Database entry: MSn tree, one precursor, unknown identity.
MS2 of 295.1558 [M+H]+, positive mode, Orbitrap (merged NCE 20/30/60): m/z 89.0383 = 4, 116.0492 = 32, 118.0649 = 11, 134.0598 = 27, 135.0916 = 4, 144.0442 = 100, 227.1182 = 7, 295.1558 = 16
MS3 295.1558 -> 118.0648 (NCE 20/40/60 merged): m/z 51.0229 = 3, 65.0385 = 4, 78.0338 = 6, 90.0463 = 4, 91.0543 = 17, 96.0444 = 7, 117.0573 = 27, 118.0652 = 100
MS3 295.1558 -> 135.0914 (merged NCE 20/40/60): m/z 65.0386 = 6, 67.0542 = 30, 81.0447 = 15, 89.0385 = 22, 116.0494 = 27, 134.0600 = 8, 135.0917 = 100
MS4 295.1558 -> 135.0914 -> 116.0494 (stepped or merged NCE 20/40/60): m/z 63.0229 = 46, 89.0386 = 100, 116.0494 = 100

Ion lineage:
C17H19N4O+ -(C9H11N3O)-> C8H8N+
C17H19N4O+ -(C9H8N2O)-> C8H11N2+ -(H5N)-> C8H6N+
1. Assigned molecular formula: C17H18N4O
2. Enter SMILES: c1c(C(=O)NC2CC(Cn3cccn3)C2)cc2ccccn12
